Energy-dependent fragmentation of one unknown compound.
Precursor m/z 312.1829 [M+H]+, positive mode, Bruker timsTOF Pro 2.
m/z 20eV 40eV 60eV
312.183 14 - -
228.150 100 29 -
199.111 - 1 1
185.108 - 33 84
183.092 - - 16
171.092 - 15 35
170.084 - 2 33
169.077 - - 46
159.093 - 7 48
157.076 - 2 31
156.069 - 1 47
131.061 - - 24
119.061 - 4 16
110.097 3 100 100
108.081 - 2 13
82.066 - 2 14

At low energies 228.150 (C14H18N3+) dominates the spectrum; 110.097 (C7H12N+) does so at high energies.
Formula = C17H21N5O
Smiles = Cc1noc(C(C)N2CCC(c3nc4ccccc4[nH]3)CC2)n1
Name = 2-{1-[1-(3-methyl-1,2,4-oxadiazol-5-yl)ethyl]piperidin-4-yl}-1H-1,3-benzodiazole
